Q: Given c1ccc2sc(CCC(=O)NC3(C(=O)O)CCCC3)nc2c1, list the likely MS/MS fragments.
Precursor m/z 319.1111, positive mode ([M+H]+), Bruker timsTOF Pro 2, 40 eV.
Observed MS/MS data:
Peak m/z,I(rel),ion
97.011,0.05,
109.011,0.04,
148.022,0.49,C8H6NS+
150.019,0.03,
162.038,0.55,C9H8NS+
164.035,0.03,
189.049,0.02,C10H9N2S+
190.033,1.00,C10H8NOS+
192.030,0.06,
CCS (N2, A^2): 173.5
